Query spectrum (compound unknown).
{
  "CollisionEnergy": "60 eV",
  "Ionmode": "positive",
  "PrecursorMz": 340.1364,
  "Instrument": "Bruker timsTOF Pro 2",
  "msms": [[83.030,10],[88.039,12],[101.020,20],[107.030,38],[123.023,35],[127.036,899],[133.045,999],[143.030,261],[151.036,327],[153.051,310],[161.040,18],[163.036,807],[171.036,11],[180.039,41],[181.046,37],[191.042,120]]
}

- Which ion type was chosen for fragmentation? [M+H]+
- Formula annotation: C17H19F2NO4
- Write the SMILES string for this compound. C1(C(=O)N(CC(=O)O)C2CCOCC2)CC1c1ccc(F)cc1F
